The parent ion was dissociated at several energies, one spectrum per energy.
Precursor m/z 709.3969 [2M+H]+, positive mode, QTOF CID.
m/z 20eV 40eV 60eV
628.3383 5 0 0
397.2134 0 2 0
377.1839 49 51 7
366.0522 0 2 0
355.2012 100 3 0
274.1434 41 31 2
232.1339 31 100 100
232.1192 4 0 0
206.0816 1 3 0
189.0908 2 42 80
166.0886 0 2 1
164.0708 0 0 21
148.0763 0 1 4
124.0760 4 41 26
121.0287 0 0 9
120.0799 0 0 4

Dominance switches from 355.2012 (C21H27N2O3+) to 232.1339 (C14H18NO2+) across the collision energy range.
1. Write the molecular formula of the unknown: C21H26N2O3
2. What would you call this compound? 4-[3-(cyclopentyloxy)benzoyl]-3-(1-methyl-1H-pyrrol-2-yl)morpholine
3. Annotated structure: c1ccc(OC2CCCC2)cc1C(=O)N1CCOCC1c1cccn1C
